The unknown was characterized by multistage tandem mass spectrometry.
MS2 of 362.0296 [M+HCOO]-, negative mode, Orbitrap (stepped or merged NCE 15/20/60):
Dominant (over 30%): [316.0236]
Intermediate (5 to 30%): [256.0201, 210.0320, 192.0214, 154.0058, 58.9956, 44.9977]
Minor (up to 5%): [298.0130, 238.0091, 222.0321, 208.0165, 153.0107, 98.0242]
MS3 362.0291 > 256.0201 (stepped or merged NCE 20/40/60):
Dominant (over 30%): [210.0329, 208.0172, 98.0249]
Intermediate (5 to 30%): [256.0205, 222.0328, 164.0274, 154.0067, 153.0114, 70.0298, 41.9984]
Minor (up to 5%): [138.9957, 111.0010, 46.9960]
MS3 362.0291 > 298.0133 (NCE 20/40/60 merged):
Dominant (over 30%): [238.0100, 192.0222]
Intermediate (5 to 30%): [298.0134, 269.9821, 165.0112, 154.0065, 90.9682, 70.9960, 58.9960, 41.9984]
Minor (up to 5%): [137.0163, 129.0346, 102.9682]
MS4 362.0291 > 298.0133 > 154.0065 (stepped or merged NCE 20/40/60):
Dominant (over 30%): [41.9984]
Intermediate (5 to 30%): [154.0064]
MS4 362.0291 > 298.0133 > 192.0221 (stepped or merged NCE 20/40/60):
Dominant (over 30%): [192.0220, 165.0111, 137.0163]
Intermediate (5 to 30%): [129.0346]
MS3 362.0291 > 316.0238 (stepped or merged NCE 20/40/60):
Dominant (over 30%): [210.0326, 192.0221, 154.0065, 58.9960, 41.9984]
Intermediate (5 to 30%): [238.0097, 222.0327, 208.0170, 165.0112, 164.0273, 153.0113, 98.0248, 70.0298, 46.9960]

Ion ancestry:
C14H17ClNO4S2- -(C3H6O2S)-> C11H11ClNO2S-
C14H17ClNO4S2- -(CH4O3)-> C13H13ClNOS2- -(C6H8S2)-> C7H5ClNO-
C14H17ClNO4S2- -(CH4O3)-> C13H13ClNOS2- -(C3H6S2)-> C10H7ClNO-
C14H17ClNO4S2- -(CH2O2)-> C13H15ClNO2S2-
1. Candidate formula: C13H16ClNO2S2
2. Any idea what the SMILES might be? c1c(Cl)cccc1C(=O)NCC1(O)CSCCSC1
